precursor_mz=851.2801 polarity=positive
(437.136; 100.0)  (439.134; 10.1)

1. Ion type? [2M+Na]+
2. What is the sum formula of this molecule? C21H23ClN4O3
3. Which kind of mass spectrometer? Bruker timsTOF Pro 2
4. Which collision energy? 60 eV
5. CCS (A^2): 274.8
